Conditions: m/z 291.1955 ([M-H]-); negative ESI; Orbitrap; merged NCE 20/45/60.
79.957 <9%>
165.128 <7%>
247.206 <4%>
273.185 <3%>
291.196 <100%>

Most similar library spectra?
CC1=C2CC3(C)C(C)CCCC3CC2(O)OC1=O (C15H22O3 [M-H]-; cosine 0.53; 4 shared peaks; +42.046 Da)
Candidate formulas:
C12H29N4O2P (-0.1 ppm), C13H29ClN4O (-0.7 ppm), C11H25FN6O2 (+1.6 ppm), C16H30F2S (-2.9 ppm), C18H28O3 (-3.7 ppm); 6 CHNOPSFCl formulas within 5 ppm
Give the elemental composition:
C18H28O3
Fragmentation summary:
247.206 C17H27O-, 165.128 C11H17O-
Ring/double-bond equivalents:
5
